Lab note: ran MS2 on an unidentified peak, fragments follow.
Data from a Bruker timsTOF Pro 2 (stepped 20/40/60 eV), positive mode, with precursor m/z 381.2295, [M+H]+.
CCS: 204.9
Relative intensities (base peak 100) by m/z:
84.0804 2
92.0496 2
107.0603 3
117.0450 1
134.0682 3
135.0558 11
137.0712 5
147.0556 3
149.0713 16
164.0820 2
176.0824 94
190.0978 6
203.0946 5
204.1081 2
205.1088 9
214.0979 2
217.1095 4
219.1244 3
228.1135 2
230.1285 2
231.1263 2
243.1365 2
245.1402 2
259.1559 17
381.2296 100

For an [M+H]+ ion, the uncharged species has mass 381.2295 - 1.0073 = 380.2222 Da.
Mass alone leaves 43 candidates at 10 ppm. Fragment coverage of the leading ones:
C19H29FN4O3 -0.4 ppm, 93%
C22H28N4O2 +2.6 ppm, 95%
C19H32N4O2S -6.2 ppm, 93%
C15H25FN10O +6.7 ppm, 93%
Fragment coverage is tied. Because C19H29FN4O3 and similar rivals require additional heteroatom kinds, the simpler C22H28N4O2 is chosen (+2.6 ppm; RDBE 11).
How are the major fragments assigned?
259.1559 C14H19N4O+, loss of C8H10O
219.1244 C11H15N4O+, loss of C11H14O
217.1095 C11H13N4O+, loss of C11H16O
205.1088 C10H13N4O+, loss of C12H16O
203.0946 C10H11N4O+, loss of C12H18O
190.0978 C10H12N3O+, loss of C12H17NO
176.0824 C9H10N3O+, loss of C13H19NO
149.0713 C8H9N2O+, loss of C14H20N2O
Candidate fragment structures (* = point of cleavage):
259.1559 *C1CCN(Cc2nc(N)c3c(C)c(C)oc3n2)CC1
176.0824 *Cc1nc(N)c2c(C)c(C)oc2n1
149.0713 *c1nc(*)c2c(C)c(C)oc2n1
Top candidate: 2-{[4-(2,5-dimethylphenoxy)piperidin-1-yl]methyl}-5,6-dimethylfuro[2,3-d]pyrimidin-4-amine, C22H28N4O2, SMILES Cc1ccc(C)c(OC2CCN(Cc3nc(N)c4c(C)c(C)oc4n3)CC2)c1
